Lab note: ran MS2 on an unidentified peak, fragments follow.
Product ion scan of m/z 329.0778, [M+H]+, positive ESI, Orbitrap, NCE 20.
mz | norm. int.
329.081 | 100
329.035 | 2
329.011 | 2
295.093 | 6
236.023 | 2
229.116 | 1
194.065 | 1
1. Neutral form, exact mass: 328.0704
2. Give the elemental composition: C17H16N2OS2
3. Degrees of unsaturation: 11
4. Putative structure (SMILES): CC1CCc2sc3nc(S)n(-c4ccccc4)c(=O)c3c2C1
